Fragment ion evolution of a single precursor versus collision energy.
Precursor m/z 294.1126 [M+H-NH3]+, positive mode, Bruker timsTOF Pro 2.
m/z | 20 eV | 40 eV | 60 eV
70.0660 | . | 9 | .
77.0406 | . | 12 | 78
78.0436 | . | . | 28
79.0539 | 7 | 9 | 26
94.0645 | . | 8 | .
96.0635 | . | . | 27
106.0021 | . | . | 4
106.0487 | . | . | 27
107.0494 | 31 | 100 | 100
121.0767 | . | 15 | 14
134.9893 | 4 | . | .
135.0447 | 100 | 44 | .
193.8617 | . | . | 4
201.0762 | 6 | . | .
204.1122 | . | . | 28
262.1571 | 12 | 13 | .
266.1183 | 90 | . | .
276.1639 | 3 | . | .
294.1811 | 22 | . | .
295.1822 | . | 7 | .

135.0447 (C8H7O2+) is most intense at low collision energy but is overtaken by 107.0494 (C7H7O+) at high collision energy.
Q: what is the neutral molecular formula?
C18H18N2O3
Annotation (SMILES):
c12ccccc1C(C(N)=O)N(C(=O)c1ccoc1C1CC1)CC2
